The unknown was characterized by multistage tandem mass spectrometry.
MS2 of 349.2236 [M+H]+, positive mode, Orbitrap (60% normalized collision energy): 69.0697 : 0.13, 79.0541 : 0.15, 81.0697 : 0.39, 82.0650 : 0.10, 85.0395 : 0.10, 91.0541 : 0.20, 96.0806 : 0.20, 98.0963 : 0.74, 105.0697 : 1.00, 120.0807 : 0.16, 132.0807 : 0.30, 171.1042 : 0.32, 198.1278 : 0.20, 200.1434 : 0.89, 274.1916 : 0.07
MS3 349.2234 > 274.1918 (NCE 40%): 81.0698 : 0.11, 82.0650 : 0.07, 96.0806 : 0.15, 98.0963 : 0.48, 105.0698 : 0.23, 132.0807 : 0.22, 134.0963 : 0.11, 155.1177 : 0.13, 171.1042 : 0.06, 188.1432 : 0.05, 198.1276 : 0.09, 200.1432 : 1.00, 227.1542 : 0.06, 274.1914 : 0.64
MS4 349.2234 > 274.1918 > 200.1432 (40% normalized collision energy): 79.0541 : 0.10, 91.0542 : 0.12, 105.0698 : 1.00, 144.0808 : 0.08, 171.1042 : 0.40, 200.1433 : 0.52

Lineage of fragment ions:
C18H29N4O3+ -(C2H5NO2)-> C16H24N3O+ -(C2H6N2O)-> C14H18N+
1. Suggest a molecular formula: C18H28N4O3
2. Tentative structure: CNC(=O)NCC(=O)NCC1CCN(CC(O)c2ccccc2)CC1
3. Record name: N-{[1-(2-hydroxy-2-phenylethyl)piperidin-4-yl]methyl}-2-[(methylcarbamoyl)amino]acetamide
